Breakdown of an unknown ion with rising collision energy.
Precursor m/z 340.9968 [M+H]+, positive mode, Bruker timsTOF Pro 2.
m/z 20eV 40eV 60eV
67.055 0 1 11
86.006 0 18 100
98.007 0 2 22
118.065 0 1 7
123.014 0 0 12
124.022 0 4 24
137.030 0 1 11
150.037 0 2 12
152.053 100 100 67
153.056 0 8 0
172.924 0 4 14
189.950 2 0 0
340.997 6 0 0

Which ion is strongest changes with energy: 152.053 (C8H10NS+) at the low end, 86.006 (C3H4NS+) at the high end.
- What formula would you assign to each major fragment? 172.924 C5H2BrO2+; 152.053 C8H10NS+; 150.037 C8H8NS+; 137.030 C7H7NS+; 124.022 C6H6NS+; 123.014 C6H5NS+; 98.007 C4H4NS+; 86.006 C3H4NS+
- Assigned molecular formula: C13H13BrN2O2S
- Propose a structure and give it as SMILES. c1cnc(C2(NC(=O)c3ccc(Br)o3)CCCC2)s1
